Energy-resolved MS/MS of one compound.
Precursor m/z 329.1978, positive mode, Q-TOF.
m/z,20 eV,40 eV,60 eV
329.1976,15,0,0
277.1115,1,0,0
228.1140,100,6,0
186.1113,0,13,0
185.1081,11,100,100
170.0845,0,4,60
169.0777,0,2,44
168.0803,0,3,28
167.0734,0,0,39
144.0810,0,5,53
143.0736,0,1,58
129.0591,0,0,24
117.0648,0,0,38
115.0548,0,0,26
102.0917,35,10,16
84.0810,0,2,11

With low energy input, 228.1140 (C13H14N3O+) is the prominent product ion; with high energy input, 185.1081 (C12H13N2+) is.
1. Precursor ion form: [M+H]+
2. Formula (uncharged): C18H24N4O2
3. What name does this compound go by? (2S)-N-{[2-(3,5-dimethyl-1H-pyrazol-1-yl)phenyl]methyl}-2-(hydroxymethyl)pyrrolidine-1-carboxamide
4. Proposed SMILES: Cc1cc(C)n(-c2ccccc2CNC(=O)N2CCCC2CO)n1
